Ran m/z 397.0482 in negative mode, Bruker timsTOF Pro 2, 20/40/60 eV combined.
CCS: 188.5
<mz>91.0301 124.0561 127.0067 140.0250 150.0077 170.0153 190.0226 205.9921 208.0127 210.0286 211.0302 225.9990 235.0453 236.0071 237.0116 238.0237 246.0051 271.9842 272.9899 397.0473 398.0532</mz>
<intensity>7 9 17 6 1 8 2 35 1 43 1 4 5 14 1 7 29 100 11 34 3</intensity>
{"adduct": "[M-H]-", "candidate_formulas": "C17H11ClF4N4O (-0.7 ppm), C11H16Cl2F4N4O3 (+4.8 ppm), C13H17Cl2F5N2O2 (-8.2 ppm); 244 CHNOPSFCl formulas within 10 ppm", "formula": "C17H11ClF4N4O", "fragments": "271.9842 C10H2ClF3N3O-, 246.0051 C9H4ClF3N3-, 238.0237 C10H3F3N3O-, 236.0071 C10HF3N3O-, 210.0286 C9H3F3N3-, 205.9921 C9H2ClFN3-, 140.0250 C8H2N3-, 124.0561 C7H7FN-", "smiles": "Cc1cc(F)cc(NC(=O)c2cnn(-c3ncccc3Cl)c2C(F)(F)F)c1"}
